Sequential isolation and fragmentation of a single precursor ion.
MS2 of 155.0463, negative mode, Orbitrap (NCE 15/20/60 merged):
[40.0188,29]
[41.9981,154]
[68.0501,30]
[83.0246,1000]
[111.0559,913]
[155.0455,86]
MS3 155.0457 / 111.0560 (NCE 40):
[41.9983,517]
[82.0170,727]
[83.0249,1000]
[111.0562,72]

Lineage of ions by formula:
C6H7N2O3-, minus CO2 gives C5H7N2O-
Question: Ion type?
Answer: [M-H]-
Question: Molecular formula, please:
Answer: C6H8N2O3
Question: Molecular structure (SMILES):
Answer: CCn1c(C(=O)O)c[nH]c1=O
